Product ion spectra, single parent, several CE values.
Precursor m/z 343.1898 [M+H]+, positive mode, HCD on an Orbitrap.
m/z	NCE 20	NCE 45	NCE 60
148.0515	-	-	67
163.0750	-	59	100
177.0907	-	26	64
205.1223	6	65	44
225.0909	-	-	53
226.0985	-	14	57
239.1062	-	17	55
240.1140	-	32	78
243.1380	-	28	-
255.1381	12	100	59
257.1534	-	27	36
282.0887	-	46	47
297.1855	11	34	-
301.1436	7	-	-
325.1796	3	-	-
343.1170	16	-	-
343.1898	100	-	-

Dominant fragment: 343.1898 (C21H27O4+) at low energy, 163.0750 (C10H11O2+) at high energy.
Annotated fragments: 297.1855 C20H25O2+, 257.1534 C17H21O2+, 255.1381 C17H19O2+, 243.1380 C16H19O2+, 240.1140 C16H16O2+, 239.1062 C16H15O2+, 226.0985 C15H14O2+, 225.0909 C15H13O2+
What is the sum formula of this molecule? C21H26O4
Predicted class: Lipids and lipid-like molecules > Steroids and steroid derivatives
What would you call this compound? Neotriptophenolide
Structure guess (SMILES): COc1c(C(C)C)cc(O)c2c1CCC1C3=C(CCC21C)C(=O)OC3
Family-level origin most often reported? Celastraceae
